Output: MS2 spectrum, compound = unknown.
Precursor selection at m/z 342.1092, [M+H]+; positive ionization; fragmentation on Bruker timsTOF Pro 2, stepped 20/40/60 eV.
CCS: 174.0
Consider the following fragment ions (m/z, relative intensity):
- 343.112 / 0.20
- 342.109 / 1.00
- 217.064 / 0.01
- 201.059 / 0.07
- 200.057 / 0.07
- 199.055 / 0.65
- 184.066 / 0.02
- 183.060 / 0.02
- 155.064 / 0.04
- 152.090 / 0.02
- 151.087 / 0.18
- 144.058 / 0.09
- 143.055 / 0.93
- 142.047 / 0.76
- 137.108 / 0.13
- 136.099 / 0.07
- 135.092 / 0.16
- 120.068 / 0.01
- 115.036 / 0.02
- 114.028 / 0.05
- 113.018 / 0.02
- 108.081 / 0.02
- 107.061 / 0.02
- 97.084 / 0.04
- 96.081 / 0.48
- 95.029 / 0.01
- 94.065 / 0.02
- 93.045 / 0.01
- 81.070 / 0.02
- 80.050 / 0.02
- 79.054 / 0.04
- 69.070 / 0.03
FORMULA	C15H17F2N3O2S
SMILES	CC1CCCc2nc(S(=O)(=O)N(C)c3ccc(F)c(F)c3)cn21
